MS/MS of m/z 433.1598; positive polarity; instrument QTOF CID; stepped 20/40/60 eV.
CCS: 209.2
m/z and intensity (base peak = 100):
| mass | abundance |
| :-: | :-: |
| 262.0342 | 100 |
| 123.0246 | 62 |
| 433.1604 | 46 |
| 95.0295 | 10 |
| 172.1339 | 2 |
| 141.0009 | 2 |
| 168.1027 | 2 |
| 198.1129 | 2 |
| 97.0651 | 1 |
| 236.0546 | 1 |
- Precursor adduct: [M+H]+
- Dominant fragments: 262.0342 C13H9FNO2S+, 123.0246 C7H4FO+, 95.0295 C6H4F+
- Anyone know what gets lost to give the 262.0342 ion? C9H17NO2
- What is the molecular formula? C22H25FN2O4S
- Enter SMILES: Fc1cccc(C(=O)Nc2cc(C)c(C(=O)N3CC(C)OC4(CCOCC4)C3)s2)c1
